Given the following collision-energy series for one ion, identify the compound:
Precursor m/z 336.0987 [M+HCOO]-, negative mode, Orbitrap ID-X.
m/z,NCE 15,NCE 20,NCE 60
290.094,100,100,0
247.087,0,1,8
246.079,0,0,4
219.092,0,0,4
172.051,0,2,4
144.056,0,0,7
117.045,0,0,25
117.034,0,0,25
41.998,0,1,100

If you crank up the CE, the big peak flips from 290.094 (C17H12N3O2-) to 41.998 (CNO-).
fragments: 290.094 C17H12N3O2-; 117.045 C7H5N2-; 117.034 C8H5O-; 41.998 CNO-
formula: C17H13N3O2
smiles: O=C(NCc1nc2ccccc2[nH]1)c1coc2ccccc12
